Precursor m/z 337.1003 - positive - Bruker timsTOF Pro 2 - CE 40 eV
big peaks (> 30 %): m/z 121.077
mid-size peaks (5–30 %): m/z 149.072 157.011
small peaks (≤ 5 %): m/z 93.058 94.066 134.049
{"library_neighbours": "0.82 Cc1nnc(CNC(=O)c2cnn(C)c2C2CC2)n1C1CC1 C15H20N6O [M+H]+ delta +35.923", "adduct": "[M+H]+", "formula": "C16H14F2N2O4", "fragments": "157.011 C7H3F2O2+", "smiles": "COC(=O)N(C)c1ccc(NC(=O)c2c(O)cc(F)cc2F)cc1", "name": "methyl N-[4-(2,4-difluoro-6-hydroxybenzamido)phenyl]-N-methylcarbamate"}
